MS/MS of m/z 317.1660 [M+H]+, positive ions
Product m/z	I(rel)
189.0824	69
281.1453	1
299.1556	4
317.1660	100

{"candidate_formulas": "C18H21FN2O2 (+0.1 ppm), C10H23ClF2N6O (-0.9 ppm), C20H25ClO (-2.1 ppm), C15H22F2N2O3 (-3.6 ppm); 17 CHNOPSFCl formulas within 5 ppm", "formula": "C18H21FN2O2", "fragments": "299.1556 C18H20FN2O+, 189.0824 C11H10FN2+", "smiles": "OC1CCC(C(O)CC2c3c(F)cccc3-c3cncn32)CC1", "instrument": "Orbitrap ID-X", "collision_energy": "NCE 20"}
